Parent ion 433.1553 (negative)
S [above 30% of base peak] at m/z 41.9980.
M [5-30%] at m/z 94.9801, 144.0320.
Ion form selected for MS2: [M-H]-. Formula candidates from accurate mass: C20H26N4O5S (+0.4 ppm), C16H30F3N2O4PS (+2.2 ppm), C10H24F6N8O2S (-4.9 ppm); 101 CHNOPSFCl formulas within 5 ppm. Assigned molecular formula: C20H26N4O5S. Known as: N-(4-METHYLCYCLOHEXYL)-5-[4-(MORPHOLINE-4-SULFONYL)PHENYL]-1,3,4-OXADIAZOLE-2-CARBOXAMIDE. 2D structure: c1(-c2ccc(S(=O)(=O)N3CCOCC3)cc2)nnc(C(=O)NC2CCC(C)CC2)o1. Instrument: Orbitrap ID-X. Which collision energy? 60% (normalized).
